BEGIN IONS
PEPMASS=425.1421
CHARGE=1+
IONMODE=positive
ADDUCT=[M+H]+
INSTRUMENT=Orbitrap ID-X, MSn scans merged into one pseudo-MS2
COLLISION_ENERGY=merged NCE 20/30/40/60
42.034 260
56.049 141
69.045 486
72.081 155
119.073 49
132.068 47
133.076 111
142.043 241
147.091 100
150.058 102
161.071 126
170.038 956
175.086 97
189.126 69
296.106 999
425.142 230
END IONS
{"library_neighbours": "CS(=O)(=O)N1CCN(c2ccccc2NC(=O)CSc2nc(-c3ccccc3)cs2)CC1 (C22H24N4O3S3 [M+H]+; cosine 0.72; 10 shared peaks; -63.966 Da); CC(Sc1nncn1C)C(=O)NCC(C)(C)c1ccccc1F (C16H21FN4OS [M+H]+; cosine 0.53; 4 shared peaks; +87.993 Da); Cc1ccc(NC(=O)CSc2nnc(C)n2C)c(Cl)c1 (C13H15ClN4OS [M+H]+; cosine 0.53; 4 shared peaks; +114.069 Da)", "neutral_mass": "424.1351", "formula": "C17H24N6O3S2", "precursor_ion": "C17H25N6O3S2+", "fragments": "296.106 C13H18N3O3S+, 170.038 C6H8N3OS+, 142.043 C5H8N3S+, 72.081 C4H10N+, 42.034 C2H4N+", "smiles": "Cc1nnc(SCC(=O)Nc2ccccc2N2CCN(S(C)(=O)=O)CC2)n1C", "name": "2-[(4,5-dimethyl-4H-1,2,4-triazol-3-yl)sulfanyl]-N-{2-[4-(methylsulfonyl)-1-piperazinyl]phenyl}acetamide"}
